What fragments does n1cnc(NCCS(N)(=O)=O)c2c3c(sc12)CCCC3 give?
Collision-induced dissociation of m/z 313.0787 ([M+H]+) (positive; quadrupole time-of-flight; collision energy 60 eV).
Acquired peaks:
strong (>30%): 204.0597 [C10H10N3S+] 190.0457
medium (5-30%): 232.0914 [C12H14N3S+] 218.0764 205.0674 160.0227 [C9H6NS+] 189.0492 [C10H9N2S+] 177.0490 [C9H9N2S+] 188.0533 189.0365 163.0330 [C8H7N2S+] 202.0442 [C10H8N3S+]
Ion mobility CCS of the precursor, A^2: 169.1
